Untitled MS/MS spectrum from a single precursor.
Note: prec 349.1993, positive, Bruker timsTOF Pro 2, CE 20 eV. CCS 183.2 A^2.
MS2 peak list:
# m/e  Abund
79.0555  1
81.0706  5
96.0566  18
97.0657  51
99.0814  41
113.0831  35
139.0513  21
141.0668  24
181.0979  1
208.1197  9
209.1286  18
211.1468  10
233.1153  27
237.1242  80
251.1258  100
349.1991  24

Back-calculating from [M+H]+, 349.1993 - 1.0073 yields a neutral mass of 348.1920 Da.
My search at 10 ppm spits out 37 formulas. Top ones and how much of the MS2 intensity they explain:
C13H25FN6O4 -0.3 ppm, 98%
C14H29N4O4P -1.8 ppm, 100%
C16H24N6O3 +3.0 ppm, 100%
Candidate C16H24N6O3 preferred (+3.0 ppm, RDBE 8); candidates such as C14H29N4O4P achieve the same coverage only with more heteroatom kinds.
Fragment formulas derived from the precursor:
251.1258 C10H15N6O2+, loss of C6H10O
237.1242 C12H17N2O3+, loss of C4H8N4
113.0831 C4H9N4+, loss of C12H16N2O3
99.0814 C6H11O+, loss of C10H14N6O2
97.0657 C6H9O+, loss of C10H16N6O2
The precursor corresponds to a C16H24N6O3 species with structure Cc1nn(C)c(OCC2CCCCO2)c1C(=O)NCc1cnn(C)n1.
